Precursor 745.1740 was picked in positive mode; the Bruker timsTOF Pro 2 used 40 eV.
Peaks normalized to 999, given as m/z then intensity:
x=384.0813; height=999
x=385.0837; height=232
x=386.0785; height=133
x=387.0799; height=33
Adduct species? [2M+Na]+
What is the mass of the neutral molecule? 361.0919
From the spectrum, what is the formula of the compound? C17H19N3O2S2
Precursor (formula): C34H38N6NaO4S4+
